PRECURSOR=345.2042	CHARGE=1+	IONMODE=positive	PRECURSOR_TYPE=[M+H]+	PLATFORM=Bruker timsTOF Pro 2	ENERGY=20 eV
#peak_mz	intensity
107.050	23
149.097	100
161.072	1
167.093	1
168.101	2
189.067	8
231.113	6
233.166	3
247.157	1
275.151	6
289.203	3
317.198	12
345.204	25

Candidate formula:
C17H24N6O2
Structure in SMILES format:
CC(C)Oc1cccc(CN2CCN(C(=O)Cn3cnnn3)CC2)c1
Molecule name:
1-(4-{[3-(propan-2-yloxy)phenyl]methyl}piperazin-1-yl)-2-(1H-1,2,3,4-tetrazol-1-yl)ethan-1-one
